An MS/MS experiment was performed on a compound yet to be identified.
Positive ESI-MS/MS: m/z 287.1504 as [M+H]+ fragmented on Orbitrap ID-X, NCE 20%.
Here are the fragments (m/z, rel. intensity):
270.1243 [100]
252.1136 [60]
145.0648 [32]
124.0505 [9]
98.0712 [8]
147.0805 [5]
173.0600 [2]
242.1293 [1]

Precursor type [M+H]+; M(neutral) = 287.1504 - 1.0073 = 286.1431 Da.
Exam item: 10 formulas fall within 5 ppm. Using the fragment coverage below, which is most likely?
C15H18N4O2 +0.5 ppm, 72%
C12H22ClF3N2 +2.7 ppm, 63%
C9H24Cl2N6 -2.9 ppm, 52%
C12H19FN4O3 -3.5 ppm, 57%
m/z 124.0505 unexplained by C12H22ClF3N2; explained by C15H18N4O2 as C5H6N3O+.
Best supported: C15H18N4O2, mass error +0.5 ppm, RDBE 9.
Sub-formulas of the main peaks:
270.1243 C15H16N3O2+, loss of ammonia (H3N)
252.1136 C15H14N3O+, loss of H5NO
147.0805 C10H11O+, loss of C5H8N4O
145.0648 C10H9O+, loss of C5H10N4O
124.0505 C5H6N3O+, loss of C10H13NO
98.0712 C4H8N3+, loss of C11H11NO2
Matched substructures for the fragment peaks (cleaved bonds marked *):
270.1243 *C1(C(=O)Nc2ccn(C)n2)CCc2c(OC)cccc21
147.0805 *C1(*)CCc2c(OC)cccc21
145.0648 *C1(*)CCc2c(OC)cccc21
124.0505 *C(=O)Nc1ccn(C)n1
Candidate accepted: c1(NC(=O)C2(N)CCc3c(OC)cccc32)ccn(C)n1, C15H18N4O2.
A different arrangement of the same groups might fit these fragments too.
